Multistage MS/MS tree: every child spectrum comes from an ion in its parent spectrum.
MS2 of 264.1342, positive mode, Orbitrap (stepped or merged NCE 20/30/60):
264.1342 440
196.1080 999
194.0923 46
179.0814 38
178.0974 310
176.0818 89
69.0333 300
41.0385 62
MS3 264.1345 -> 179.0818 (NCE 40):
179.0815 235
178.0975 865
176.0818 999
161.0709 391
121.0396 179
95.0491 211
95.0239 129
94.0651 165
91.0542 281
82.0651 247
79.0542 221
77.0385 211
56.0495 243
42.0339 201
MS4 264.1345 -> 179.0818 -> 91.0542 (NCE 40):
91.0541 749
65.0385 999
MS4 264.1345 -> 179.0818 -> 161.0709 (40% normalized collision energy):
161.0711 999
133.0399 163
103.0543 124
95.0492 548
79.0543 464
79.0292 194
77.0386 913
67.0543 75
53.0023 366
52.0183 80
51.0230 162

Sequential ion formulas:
C13H18N3O3+ -(C4H7NO)-> C9H11N2O2+ -(H2O)-> C9H9N2O+
adduct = [M+H]+
formula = C13H17N3O3
smiles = O=C(O)c1cc(C2CCN(C(=O)C3CC3)CC2)[nH]n1
